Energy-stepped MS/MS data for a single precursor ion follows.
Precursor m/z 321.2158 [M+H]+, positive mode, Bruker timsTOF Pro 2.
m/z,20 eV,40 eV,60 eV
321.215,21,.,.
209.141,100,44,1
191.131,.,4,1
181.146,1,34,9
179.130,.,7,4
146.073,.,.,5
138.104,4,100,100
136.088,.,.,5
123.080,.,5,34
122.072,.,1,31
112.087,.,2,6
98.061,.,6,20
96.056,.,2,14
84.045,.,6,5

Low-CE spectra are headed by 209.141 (C10H17N4O+); high-CE spectra are headed by 138.104 (C7H12N3+).
Q: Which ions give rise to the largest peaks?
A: 209.141 C10H17N4O+; 181.146 C9H17N4+; 138.104 C7H12N3+; 122.072 C6H8N3+; 98.061 C5H8NO+; 96.056 C4H6N3+
Q: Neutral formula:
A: C14H24N8O
Q: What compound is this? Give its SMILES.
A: CCCn1nnnc1CN1CCOC(c2nc(C(C)C)n[nH]2)C1
